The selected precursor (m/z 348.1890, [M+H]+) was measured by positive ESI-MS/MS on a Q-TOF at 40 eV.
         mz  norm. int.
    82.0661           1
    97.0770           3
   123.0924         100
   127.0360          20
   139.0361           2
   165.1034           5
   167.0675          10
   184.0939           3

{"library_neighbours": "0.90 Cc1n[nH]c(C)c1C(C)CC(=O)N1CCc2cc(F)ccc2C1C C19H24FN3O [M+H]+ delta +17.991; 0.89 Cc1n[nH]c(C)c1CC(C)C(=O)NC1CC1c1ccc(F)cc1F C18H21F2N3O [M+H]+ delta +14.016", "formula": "C19H23F2N3O", "rdbe": "9", "name": "N-{[1-(2,6-difluorophenyl)cyclopropyl]methyl}-3-(3,5-dimethyl-1H-pyrazol-4-yl)butanamide", "smiles": "Cc1n[nH]c(C)c1C(C)CC(=O)NCC1(c2c(F)cccc2F)CC1"}
